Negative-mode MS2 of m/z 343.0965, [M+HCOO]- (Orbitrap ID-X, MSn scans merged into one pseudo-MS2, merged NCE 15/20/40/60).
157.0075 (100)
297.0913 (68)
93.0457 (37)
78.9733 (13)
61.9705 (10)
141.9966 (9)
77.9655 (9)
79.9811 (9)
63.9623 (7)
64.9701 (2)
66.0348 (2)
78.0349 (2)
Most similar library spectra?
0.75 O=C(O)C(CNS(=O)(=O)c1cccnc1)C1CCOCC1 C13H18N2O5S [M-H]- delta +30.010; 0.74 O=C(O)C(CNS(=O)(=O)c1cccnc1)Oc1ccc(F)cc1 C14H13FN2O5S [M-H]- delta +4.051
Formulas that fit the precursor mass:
C13H18N2O4S (-1.4 ppm), C10H16F2N2O6 (+2.2 ppm), C21H14O2 (-3.6 ppm), C15H19ClO4 (+3.7 ppm); 20 CHNOPSFCl formulas within 5 ppm
So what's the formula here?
C13H18N2O4S
Top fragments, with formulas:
297.0913 C13H17N2O4S-, 157.0075 C5H5N2O2S-, 141.9966 C5H4NO2S-, 78.9733 HNO2S-, 61.9705 NOS-
Which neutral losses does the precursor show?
CH2O2 (formic acid from the adduct) to 297.0913
Candidate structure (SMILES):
O=C(O)C1CCC(CNS(=O)(=O)c2cccnc2)CC1
Which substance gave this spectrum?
(1r,4r)-4-[(pyridine-3-sulfonamido)methyl]cyclohexane-1-carboxylic acid
